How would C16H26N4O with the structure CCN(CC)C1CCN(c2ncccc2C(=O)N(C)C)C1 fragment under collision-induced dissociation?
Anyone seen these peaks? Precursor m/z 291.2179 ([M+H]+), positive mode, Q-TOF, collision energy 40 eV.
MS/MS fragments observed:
86.0972 (226) 112.1129 (319) 133.0405 (273) 134.0480 (238) 145.0404 (169) 147.0562 (579) 155.0612 (481) 157.0769 (152) 161.0702 (173) 173.0717 (999) 189.0924 (154) 218.1298 (210)
Ion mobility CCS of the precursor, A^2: 165.3
